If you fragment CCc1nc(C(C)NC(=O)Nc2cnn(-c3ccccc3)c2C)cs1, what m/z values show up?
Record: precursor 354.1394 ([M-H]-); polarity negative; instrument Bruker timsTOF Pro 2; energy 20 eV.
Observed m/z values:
[
(155.0646 : 100) [C7H11N2S-]
(181.0433 : 87) [C8H9N2OS-]
(172.0888 : 67) [C10H10N3-]
(181.0501 : 12) [C10H5N4-]
(109.0401 : 9) [C5H5N2O-]
(87.0279 : 5)
]
CCS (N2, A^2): 198.1
